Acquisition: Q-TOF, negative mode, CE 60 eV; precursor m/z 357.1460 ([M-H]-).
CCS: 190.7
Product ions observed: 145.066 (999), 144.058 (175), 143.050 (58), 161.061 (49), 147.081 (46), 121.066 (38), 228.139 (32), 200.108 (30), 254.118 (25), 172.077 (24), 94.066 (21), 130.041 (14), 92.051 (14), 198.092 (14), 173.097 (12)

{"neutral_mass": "358.1529", "precursor_ion": "C19H21N2O5-", "fragments": "228.139 C15H18NO-; 161.061 C10H9O2-; 147.081 C10H11O-; 145.066 C10H9O-; 144.058 C10H8O-; 143.050 C10H7O-", "formula": "C19H22N2O5", "rdbe": "10", "groups": "carboxylic acid; amide; benzene ring; piperidine; furan", "smiles": "OC(=O)C1CCC(C(=O)NC)CN1C(=O)c1coc2cc(C)c(C)cc12"}
